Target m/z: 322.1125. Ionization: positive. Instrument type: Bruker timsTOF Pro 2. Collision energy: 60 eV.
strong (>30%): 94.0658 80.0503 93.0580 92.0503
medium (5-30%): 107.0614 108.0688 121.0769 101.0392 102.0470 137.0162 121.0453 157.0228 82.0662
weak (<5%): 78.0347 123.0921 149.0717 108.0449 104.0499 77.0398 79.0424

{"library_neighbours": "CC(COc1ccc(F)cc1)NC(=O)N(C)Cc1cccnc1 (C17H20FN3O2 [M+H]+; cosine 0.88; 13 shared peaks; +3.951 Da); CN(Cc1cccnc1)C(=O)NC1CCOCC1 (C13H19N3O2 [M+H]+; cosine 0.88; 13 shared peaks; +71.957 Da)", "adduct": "[M+H]+", "formula": "C16H17ClFN3O", "precursor_ion": "C16H18ClFN3O+", "fragments": "157.0228 C8H7ClF+, 123.0921 C7H11N2+, 121.0453 C8H6F+", "smiles": "CN(Cc1cccnc1)C(=O)NCCc1c(F)cccc1Cl"}
